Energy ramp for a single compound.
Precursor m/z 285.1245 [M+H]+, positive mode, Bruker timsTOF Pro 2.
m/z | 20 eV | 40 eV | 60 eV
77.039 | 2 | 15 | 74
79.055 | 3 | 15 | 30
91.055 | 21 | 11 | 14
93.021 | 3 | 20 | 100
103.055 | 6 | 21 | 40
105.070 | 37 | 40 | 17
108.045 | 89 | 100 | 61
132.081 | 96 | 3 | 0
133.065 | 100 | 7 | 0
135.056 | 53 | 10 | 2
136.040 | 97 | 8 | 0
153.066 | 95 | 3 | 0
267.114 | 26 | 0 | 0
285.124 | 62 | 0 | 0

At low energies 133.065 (C9H9O+) dominates the spectrum; 93.021 (C5H3NO+) does so at high energies.
Fragments	267.114 C16H15N2O2+; 153.066 C7H9N2O2+; 136.040 C7H6NO2+; 135.056 C7H7N2O+; 133.065 C9H9O+; 132.081 C9H10N+; 108.045 C6H6NO+; 105.070 C8H9+
Formula	C16H16N2O3
Smiles	COc1cccc(C(=O)NC2(c3ccccc3)COC2)n1
